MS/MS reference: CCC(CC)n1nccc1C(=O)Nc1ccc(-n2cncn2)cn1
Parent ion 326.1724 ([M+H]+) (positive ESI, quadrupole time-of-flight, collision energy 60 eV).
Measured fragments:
95.0243, 100; 91.0294, 17; 162.0782, 16; 145.0514, 12; 118.0402, 5; 135.0673, 5; 108.0572, 3; 80.0501, 3; 107.0607, 3; 76.0189, 3
CCS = 184.0
